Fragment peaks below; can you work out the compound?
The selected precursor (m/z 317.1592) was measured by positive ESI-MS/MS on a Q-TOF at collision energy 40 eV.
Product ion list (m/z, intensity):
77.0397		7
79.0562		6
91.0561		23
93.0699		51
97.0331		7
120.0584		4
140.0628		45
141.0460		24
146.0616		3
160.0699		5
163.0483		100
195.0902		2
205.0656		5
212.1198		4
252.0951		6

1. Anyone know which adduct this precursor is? [M+H]+
2. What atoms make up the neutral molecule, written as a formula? C14H19F3N4O
3. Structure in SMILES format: Cn1ncc(C(F)(F)F)c1CNC(=O)C1CC2CC(N)C2C1
